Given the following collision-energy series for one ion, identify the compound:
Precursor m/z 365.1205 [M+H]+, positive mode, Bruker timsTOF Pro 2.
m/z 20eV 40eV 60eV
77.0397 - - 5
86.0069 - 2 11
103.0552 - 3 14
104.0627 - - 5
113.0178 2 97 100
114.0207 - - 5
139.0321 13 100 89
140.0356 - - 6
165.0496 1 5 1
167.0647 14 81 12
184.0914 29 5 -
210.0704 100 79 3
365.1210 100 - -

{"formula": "C17H21ClN4OS", "smiles": "Cc1cc(CNC(=O)NC2CCN(c3nccs3)CC2)ccc1Cl"}
